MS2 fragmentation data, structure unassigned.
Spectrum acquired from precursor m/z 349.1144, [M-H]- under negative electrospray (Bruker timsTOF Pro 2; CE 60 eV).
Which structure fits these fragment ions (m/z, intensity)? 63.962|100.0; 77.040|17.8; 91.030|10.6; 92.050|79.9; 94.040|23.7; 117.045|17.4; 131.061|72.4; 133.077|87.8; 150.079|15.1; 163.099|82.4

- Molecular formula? C16H19FN4O2S
- Molecule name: 1-(2-fluoro-4-methylphenyl)-N-[6-(pyrrolidin-2-yl)pyridazin-3-yl]methanesulfonamide
- 2D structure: Cc1ccc(CS(=O)(=O)Nc2ccc(C3CCCN3)nn2)c(F)c1
